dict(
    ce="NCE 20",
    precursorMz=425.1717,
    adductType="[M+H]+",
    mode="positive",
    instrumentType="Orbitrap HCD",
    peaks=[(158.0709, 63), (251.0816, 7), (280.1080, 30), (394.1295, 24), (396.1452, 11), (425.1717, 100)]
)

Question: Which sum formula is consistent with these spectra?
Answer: C24H20N6O2
Question: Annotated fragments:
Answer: 394.1295 C23H16N5O2+; 280.1080 C16H14N3O2+; 251.0816 C15H11N2O2+; 158.0709 C9H8N3+
Question: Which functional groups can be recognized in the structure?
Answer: amide; benzene ring; pyridine
Question: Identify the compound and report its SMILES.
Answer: Cc1ccc(-c2cc(C(=O)NCc3nncn3-c3ccccc3)c3c(C)noc3n2)cc1
